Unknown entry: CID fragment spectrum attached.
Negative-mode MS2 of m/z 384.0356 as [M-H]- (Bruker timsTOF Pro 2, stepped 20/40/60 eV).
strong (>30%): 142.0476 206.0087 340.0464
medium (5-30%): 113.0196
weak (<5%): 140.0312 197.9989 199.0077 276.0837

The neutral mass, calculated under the [M-H]- assumption, is 384.0356 + 1.0073 = 385.0429 Da.
180 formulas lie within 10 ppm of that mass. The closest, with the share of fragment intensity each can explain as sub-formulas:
C16H13F2NO6S -0.7 ppm, 100%
C13H12ClN5O7 +0.9 ppm, 100%
C12H12N5O8P +1.4 ppm, 100%
C16H13F2NO6S and C13H12ClN5O7 explain the fragments about equally well. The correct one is C16H13F2NO6S (-0.7 ppm, RDBE 10).
Sub-formulas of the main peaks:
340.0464 C15H12F2NO4S-, loss of carbon dioxide (CO2)
142.0476 C7H6F2N-, loss of C9H6O6S
140.0312 C7H4F2N-, loss of C9H8O6S
113.0196 C6H3F2-, loss of C10H9NO6S
Putative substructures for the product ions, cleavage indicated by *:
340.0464 *c1cc(S(=O)(=O)N(C)c2ccc(F)c(F)c2)cc2c1OCCO2
142.0476 *N(C)c1ccc(F)c(F)c1
140.0312 *N(C)c1ccc(F)c(F)c1
113.0196 *c1ccc(F)c(F)c1
Hence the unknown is CN(c1ccc(F)c(F)c1)S(=O)(=O)c1cc2c(c(C(=O)O)c1)OCCO2, corresponding to C16H13F2NO6S.
